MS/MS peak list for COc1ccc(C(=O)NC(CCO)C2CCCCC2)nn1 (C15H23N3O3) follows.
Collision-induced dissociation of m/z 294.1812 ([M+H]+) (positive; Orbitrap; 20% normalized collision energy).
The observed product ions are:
  mass/charge Intensity [%]           Ion
       67.054             5         C5H7+
       81.070            20         C6H9+
       95.086             3        C7H11+
      123.117            14        C9H15+
      136.051             2      C6H6N3O+
      140.143            16       C9H18N+
      154.061           100     C6H8N3O2+
      155.045             8
      276.171            15   C15H22N3O2+
      294.181            20   C15H24N3O3+
